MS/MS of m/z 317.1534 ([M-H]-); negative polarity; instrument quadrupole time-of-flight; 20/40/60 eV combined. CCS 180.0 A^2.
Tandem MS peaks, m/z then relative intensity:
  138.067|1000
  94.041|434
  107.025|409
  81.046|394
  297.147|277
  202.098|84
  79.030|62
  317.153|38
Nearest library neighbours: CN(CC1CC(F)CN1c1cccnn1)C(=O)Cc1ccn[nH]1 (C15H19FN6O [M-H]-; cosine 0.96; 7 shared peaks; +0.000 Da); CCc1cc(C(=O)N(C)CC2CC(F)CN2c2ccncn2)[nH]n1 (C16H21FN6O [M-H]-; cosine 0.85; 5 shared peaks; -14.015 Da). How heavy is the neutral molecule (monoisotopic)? 318.1604. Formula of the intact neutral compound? C15H19FN6O. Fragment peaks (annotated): 138.067 C6H8N3O-, 107.025 C5H3N2O-, 94.041 C4H4N3-. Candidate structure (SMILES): CN(CC1CC(F)CN1c1ccncn1)C(=O)Cc1ccn[nH]1.
